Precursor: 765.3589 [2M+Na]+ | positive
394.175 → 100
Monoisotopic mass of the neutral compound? 371.1845. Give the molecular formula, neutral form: C20H25N3O4. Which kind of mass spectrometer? Bruker timsTOF Pro 2. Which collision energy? 40 eV. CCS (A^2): 285.8.
